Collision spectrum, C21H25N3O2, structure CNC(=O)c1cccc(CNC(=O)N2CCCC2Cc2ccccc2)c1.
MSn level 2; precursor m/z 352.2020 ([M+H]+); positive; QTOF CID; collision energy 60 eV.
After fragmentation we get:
91.055:999 117.070:324 89.039:267 119.050:174 160.041:140 115.055:132 70.066:109 145.101:69 148.076:60 130.077:54 105.070:51 120.081:51
CCS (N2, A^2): 183.1
